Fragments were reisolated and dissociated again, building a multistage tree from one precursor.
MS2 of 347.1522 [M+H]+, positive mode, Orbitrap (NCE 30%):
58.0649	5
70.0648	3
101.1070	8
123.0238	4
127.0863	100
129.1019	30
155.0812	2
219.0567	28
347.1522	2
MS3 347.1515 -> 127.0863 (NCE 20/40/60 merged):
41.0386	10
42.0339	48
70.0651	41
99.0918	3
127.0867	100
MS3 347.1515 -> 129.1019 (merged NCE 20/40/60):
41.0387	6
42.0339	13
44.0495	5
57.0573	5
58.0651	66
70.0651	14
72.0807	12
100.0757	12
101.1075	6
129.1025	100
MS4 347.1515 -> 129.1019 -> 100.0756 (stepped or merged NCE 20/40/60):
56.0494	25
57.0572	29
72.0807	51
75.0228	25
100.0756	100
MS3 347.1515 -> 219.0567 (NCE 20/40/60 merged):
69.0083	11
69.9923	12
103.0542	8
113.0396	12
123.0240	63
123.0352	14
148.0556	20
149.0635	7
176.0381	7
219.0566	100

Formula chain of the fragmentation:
C17H20FN4O3+ -(C11H9FN2O2)-> C6H11N2O+
C17H20FN4O3+ -(C11H7FN2O2)-> C6H13N2O+ -(CH3N)-> C5H10NO+
C17H20FN4O3+ -(C6H12N2O)-> C11H8FN2O2+
FORMULA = C17H19FN4O3
SMILES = Cc1c(NC(=O)N2CC(=O)N(C)C(C)C2)noc1-c1ccccc1F
